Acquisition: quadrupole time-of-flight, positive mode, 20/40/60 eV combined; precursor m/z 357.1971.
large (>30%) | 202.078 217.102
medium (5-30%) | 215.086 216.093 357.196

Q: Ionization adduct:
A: [M+H]+
Q: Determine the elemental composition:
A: C24H24N2O
Q: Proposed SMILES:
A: C1CC2(CN1)CC2C(=O)NC(c1ccccc1)c1cccc2ccccc12
